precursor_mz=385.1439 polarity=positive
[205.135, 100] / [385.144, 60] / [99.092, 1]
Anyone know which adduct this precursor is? [M+H]+. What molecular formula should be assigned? C20H21ClN4O2. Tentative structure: c1ccc(O)cc1CN1CCN(Cc2nnc(-c3ccccc3Cl)o2)CC1. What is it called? 3-[(4-{[5-(2-chlorophenyl)-1,3,4-oxadiazol-2-yl]methyl}piperazin-1-yl)methyl]phenol. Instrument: Bruker timsTOF Pro 2. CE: 20 eV. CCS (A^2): 190.5.
